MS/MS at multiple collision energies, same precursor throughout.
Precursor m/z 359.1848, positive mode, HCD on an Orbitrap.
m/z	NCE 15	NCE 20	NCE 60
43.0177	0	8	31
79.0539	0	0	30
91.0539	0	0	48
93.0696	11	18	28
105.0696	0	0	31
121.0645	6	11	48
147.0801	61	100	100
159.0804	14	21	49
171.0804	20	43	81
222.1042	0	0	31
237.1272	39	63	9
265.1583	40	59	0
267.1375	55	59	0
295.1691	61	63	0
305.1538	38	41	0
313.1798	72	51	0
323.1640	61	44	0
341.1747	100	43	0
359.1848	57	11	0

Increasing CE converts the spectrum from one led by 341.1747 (C21H25O4+) to one led by 147.0801 (C10H11O+).
Q: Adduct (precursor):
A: [M+H]+
Q: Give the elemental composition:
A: C21H26O5
Q: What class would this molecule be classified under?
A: Hydroxysteroids
Q: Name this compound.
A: prednisone
Q: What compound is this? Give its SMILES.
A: C1(=O)CC2(C)C(CCC2(O)C(=O)CO)C2CCC3=CC(=O)C=CC3(C)C12
